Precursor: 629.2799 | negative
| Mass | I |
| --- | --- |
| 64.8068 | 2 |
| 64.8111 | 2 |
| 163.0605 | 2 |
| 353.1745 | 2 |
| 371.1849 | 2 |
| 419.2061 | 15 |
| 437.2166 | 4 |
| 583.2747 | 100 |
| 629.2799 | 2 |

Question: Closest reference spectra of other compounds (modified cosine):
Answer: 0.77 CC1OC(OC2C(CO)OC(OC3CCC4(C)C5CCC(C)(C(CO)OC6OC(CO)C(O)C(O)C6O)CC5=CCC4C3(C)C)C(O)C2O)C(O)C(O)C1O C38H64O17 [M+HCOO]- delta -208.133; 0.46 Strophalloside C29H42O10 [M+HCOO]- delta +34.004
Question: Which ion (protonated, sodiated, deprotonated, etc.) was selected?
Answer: [M+HCOO]-
Question: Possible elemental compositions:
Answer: C24H45ClN4O10 (-1.2 ppm), C19H41F5N10OS2 (-1.6 ppm), C16H45N10O9PS (-2.1 ppm), C29H44O12 (-2.7 ppm); 224 CHNOPSFCl formulas within 5 ppm
Question: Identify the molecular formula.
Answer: C29H44O12
Question: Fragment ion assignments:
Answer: 583.2747 C29H43O12-, 437.2166 C23H33O8-, 419.2061 C23H31O7-
Question: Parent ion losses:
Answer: CH2O2 (formic acid from the adduct) to 583.2747
Question: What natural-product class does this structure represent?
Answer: Terpenoids > Steroids
Question: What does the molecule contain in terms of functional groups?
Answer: lactone, alcohol, glycoside, steroid-type tetracycle
Question: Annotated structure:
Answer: CC1OC(OC2CC(O)C3(CO)C4C(O)CC5(C)C(C6=CC(=O)OC6)CCC5(O)C4CCC3(O)C2)C(O)C(O)C1O
Question: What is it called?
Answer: ouabain
Question: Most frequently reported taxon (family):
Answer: Apocynaceae
Question: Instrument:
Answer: Orbitrap ID-X
Question: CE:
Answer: NCE 20
